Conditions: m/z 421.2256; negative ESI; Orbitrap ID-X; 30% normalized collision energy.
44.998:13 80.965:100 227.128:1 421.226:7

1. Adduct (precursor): [M-H]-
2. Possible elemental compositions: C21H31FN4O4 (-0.1 ppm), C19H33F3N4OS (+0.4 ppm), C20H38O7S (-2.2 ppm); 42 CHNOPSFCl formulas within 5 ppm
3. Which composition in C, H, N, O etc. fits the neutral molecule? C20H38O7S
4. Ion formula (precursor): C20H37O7S-
5. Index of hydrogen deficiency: 2
6. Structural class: Fatty acid esters
7. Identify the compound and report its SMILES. CCCCC(CC)COC(=O)CC(C(=O)OCC(CC)CCCC)S(=O)(=O)O
8. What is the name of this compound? Docusate
